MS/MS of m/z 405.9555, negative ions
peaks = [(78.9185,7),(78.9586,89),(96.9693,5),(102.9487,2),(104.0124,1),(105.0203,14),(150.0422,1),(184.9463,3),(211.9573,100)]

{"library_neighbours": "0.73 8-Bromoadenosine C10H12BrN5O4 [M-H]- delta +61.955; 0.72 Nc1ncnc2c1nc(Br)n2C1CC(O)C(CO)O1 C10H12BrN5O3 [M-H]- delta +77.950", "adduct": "[M-H]-", "formula": "C10H11BrN5O6P", "diagnostic_ions": "96.9693 = dihydrogen phosphate; 78.9586 = metaphosphate; 78.9185 = bromide", "groups": "alcohol, phosphate, imidazole, pyrimidine, aryl bromide", "smiles": "n1c(Br)n(C2OC3COP(=O)(O)OC3C2O)c2ncnc(N)c12", "name": "8-Br-cAMP", "instrument": "Orbitrap ID-X", "collision_energy": "NCE 60"}
